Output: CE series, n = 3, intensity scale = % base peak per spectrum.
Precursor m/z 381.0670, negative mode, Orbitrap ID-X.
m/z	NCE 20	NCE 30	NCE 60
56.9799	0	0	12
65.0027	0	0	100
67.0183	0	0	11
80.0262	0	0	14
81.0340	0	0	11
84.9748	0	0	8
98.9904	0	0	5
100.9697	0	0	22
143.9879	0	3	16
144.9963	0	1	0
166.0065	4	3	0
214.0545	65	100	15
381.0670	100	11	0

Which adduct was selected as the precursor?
[M-H]-
Assign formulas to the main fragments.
214.0545 C9H12NO3S-, 100.9697 C3HO2S-, 81.0340 C5H5O-
Determine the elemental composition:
C17H19ClN2O4S
Predicted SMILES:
Cc1ccc(Cl)cc1NC(=O)c1cc(S(=O)(=O)N2CCCC2)c(C)o1
